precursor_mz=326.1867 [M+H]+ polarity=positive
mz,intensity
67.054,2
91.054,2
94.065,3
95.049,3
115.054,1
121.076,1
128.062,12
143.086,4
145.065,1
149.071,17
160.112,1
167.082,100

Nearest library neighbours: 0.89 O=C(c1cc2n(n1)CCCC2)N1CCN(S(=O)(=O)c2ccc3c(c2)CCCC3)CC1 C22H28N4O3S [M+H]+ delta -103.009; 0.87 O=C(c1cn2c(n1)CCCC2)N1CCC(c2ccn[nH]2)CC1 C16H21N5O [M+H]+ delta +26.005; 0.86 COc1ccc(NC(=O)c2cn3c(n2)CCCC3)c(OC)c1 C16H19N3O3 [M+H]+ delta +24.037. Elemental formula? C19H23N3O2. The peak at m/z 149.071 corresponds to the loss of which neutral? C11H15NO. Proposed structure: O=C(NCC1(C(O)c2ccccc2)CC1)c1n[nH]c2c1CCCC2. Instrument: Orbitrap ID-X. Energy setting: NCE 60.
